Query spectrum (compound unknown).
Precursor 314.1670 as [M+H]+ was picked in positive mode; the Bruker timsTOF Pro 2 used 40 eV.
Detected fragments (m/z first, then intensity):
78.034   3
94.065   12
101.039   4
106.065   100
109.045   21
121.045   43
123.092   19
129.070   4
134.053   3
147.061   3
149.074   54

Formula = C18H20FN3O
Name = 3-[1-(4-fluorophenyl)cyclobutyl]-1-[2-(pyridin-2-yl)ethyl]urea
Smiles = O=C(NCCc1ccccn1)NC1(c2ccc(F)cc2)CCC1
